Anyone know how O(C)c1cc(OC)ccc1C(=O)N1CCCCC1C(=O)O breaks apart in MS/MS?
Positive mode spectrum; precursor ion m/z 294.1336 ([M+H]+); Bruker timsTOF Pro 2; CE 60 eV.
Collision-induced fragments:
77.0398;30 | 79.0190;22 | 92.0266;28 | 107.0137;60 | 122.0371;100 | 135.0451;16 | 150.0322;22 | 165.0554;57.
Ion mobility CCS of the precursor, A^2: 238.2
